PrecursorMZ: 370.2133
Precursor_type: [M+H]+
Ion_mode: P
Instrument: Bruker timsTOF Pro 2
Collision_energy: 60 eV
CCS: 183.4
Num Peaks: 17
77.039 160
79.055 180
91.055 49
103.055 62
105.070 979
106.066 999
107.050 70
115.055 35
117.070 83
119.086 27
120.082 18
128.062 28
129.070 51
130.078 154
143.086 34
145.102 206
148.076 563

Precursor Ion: C21H28N3O3+
Formula: C21H27N3O3
Rdbe: 10
Smiles: CC(=O)Nc1cccc(CNC(=O)NCC(CO)Cc2ccc(C)cc2)c1
